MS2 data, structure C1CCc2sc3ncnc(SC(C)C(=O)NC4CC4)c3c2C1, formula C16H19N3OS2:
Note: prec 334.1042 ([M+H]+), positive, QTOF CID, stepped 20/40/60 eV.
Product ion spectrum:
m/z, Abundance, annotation
277.048, 100, C13H13N2OS2+
249.053, 67, C12H13N2S2+
189.049, 17, C10H9N2S+
334.105, 15, C16H20N3OS2+
221.021, 15, C10H9N2S2+
219.006, 10, C10H7N2S2+
223.037, 8, C10H11N2S2+
176.983, 8, 
187.033, 7, C10H7N2S+
162.037, 4, 
161.019, 3, 
160.022, 3, C9H6NS+
188.041, 3, C10H8N2S+
